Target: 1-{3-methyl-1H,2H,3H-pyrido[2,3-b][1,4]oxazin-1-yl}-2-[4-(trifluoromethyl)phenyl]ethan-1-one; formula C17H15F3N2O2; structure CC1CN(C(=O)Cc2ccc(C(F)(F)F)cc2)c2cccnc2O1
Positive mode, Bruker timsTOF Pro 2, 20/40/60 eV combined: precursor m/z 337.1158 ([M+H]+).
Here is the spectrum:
ProductMz;rel_int;assignment
109.044;8;C7H6F+
110.048;59;C5H6N2O+
151.087;100;
159.042;25;C8H6F3+
337.116;47;C17H16F3N2O2+
